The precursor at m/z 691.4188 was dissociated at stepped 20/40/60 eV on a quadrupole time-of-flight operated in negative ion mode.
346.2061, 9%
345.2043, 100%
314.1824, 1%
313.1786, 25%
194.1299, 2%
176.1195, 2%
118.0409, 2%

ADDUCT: [2M-H]-
FORMULA: C17H26N6O2
FRAGMENTS: 345.2043 C17H25N6O2-; 313.1786 C16H21N6O-
GROUPS: amide; methoxy; pyrrolidine; pyrazole
SMILES: c1(C(=O)N2CC(OC)CC2c2ncn[nH]2)cc(C)nn1C(CC)CC
